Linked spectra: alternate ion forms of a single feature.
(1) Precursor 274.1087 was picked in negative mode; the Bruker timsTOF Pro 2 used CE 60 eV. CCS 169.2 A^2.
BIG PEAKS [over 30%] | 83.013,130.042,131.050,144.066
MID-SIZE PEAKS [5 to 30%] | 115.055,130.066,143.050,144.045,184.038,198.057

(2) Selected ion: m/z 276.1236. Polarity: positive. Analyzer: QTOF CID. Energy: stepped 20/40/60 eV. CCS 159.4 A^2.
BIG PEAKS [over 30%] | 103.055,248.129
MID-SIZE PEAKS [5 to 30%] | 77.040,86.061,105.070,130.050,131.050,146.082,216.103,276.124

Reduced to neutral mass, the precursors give 275.1160 from 274.1087 as [M-H]-; 275.1163 from 276.1236 as [M+H]+.
1. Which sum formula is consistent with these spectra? C15H17NO4
2. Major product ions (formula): from the [M+H]+ precursor, 248.129 C14H18NO3+; 216.103 C13H14NO2+; 146.082 C6H12NO3+; 103.055 C8H7+; 77.040 C6H5+
3. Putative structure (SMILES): O=C(O)CC1COCCN1C(=O)C1Cc2ccccc21
